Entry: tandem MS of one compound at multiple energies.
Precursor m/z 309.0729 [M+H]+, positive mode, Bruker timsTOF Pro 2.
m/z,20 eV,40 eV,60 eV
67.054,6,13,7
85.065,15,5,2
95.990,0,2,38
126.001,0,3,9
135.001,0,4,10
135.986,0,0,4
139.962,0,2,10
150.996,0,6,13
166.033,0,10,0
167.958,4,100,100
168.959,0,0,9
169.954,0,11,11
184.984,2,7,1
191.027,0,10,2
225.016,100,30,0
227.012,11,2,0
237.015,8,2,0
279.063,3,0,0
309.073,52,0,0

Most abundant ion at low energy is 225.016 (C9H9N2OS2+); at high energy it is 167.958 (C6H2NOS2+).
FORMULA	C14H16N2O2S2
SMILES	C=CCn1c(SC2CCOCC2)nc2ccsc2c1=O
